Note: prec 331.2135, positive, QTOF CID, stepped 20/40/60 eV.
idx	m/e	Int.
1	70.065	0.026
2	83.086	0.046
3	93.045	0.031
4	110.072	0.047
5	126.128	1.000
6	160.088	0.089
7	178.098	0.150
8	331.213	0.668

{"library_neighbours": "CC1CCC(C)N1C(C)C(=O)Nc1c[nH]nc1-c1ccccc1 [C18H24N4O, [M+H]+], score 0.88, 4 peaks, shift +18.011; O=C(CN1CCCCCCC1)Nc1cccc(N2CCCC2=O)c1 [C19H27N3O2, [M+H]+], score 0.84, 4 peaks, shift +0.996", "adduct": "[M+H]+", "candidate_formulas": "C11H26N10S (-0.1 ppm), C13H29F3N4S (-0.8 ppm), C18H26N4O2 (+2.0 ppm), C16H31N2O3P (-3.0 ppm), C17H30O6 (+6.0 ppm); 19 CHNOPSFCl formulas within 10 ppm", "formula": "C18H26N4O2", "fragments": "178.098 C9H12N3O+, 160.088 C9H10N3+, 126.128 C8H16N+", "smiles": "CC1CCC(C)N1C(C)C(=O)Nc1ccc(NC(=O)C2CC2)nc1"}
